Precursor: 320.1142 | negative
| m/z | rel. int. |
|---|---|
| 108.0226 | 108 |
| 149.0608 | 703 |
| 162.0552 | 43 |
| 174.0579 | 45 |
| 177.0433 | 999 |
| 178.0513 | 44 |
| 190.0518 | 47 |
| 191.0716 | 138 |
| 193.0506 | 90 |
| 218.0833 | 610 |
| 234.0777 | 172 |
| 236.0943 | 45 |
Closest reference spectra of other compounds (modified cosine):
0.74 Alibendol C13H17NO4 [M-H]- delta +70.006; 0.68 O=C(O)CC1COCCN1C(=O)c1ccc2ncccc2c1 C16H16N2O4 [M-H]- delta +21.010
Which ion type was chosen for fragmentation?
[M-H]-
Formula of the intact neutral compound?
C16H19NO6
Structure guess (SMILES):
O=C(O)CC1COCCN1C(=O)c1ccc2c(c1)OCCCO2
Compound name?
2-[4-(3,4-dihydro-2H-1,5-benzodioxepine-7-carbonyl)morpholin-3-yl]acetic acid
Instrument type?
Bruker timsTOF Pro 2
Energy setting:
40 eV
Collision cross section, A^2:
171.9
